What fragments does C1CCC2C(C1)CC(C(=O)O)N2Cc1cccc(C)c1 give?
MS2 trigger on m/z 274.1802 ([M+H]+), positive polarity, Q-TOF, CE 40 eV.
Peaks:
mz = 77.0393 rel = 6 id = C6H5+; mz = 79.0549 rel = 8 id = C6H7+; mz = 103.0548 rel = 6 id = C8H7+; mz = 105.0704 rel = 100 id = C8H9+
